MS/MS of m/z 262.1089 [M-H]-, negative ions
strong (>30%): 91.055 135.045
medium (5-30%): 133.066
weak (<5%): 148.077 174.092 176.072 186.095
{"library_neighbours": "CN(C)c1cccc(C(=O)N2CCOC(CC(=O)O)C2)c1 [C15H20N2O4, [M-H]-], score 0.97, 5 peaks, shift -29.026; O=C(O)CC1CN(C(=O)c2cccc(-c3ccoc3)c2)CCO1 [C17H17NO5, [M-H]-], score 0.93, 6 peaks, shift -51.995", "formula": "C14H17NO4", "fragments": "133.066 C9H9O-; 91.055 C7H7-", "name": "2-[4-(3-methylbenzoyl)morpholin-2-yl]acetic acid", "smiles": "C1CN(C(=O)c2cccc(C)c2)CC(CC(=O)O)O1", "instrument": "Bruker timsTOF Pro 2", "collision_energy": "40 eV", "ccs": "227.0"}
